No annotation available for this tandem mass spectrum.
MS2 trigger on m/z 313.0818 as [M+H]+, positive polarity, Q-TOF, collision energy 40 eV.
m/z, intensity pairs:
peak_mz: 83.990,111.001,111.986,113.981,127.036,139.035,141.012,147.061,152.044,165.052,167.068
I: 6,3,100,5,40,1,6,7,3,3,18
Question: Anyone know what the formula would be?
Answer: C14H14F2N2O2S
Question: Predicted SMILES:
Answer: Fc1cc(CC(CO)CNC(=O)c2cscn2)ccc1F
